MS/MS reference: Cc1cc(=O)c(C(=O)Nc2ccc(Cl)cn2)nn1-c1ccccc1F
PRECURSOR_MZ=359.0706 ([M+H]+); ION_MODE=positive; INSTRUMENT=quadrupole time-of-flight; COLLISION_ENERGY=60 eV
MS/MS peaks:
**Medium, 5-30%** 107.030 / 111.995 [C5H3ClN+] / 128.050 / 133.033 / 134.040 / 148.056 / 203.062
**Large, >30%** 160.044 [C9H5FN2+]
Collision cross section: 182.1
